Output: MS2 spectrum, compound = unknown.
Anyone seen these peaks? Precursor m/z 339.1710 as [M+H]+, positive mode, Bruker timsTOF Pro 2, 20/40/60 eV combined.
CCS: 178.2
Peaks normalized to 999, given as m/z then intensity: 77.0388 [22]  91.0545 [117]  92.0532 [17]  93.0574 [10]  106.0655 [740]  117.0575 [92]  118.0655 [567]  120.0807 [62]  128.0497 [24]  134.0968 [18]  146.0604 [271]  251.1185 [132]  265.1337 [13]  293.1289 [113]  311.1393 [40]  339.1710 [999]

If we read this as [M+H]+, the neutral should be 339.1710 - 1.0073 = 338.1637 Da.
How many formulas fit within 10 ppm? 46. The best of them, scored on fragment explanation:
C20H22N2O3 +2.0 ppm, 99%
C15H23ClN6O +4.5 ppm, 99%
C14H23N6O2P +5.1 ppm, 99%
Equal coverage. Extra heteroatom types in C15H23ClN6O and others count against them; C20H22N2O3 stands (+2.0 ppm, RDBE 11).
How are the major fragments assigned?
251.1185 C16H15N2O+, loss of C4H8O2
146.0604 C9H8NO+, loss of C11H15NO2
118.0655 C8H8N+, loss of C12H15NO3
106.0655 C7H8N+, loss of C13H15NO3
91.0545 C7H7+, loss of C13H16N2O3; benzyl/tropylium
Interpreted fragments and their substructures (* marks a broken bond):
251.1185 *Cc1ccc(NC(=O)C2CC2c2cccnc2)cc1
146.0604 *C(=O)C1CC1c1cccnc1
118.0655 *C1CC1c1cccnc1
91.0545 *Cc1ccc(*)cc1
Identified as CCOC(=O)CCc1ccc(NC(=O)C2CC2c2cccnc2)cc1 (molecular formula C20H22N2O3).
